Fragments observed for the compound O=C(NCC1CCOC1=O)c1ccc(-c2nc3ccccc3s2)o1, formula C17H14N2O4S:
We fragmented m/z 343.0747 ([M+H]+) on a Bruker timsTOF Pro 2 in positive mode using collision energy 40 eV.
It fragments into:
99.0442 -- 6 [C5H7O2+]
109.0450 -- 6
145.0403 -- 4
172.0224 -- 70 [C10H6NS+]
174.0284 -- 8
200.0169 -- 6 [C11H6NOS+]
202.0326 -- 4 [C11H8NOS+]
227.0266 -- 2 [C12H7N2OS+]
228.0122 -- 100 [C12H6NO2S+]
230.0101 -- 6
245.0386 -- 14 [C12H9N2O2S+]
CCS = 174.1
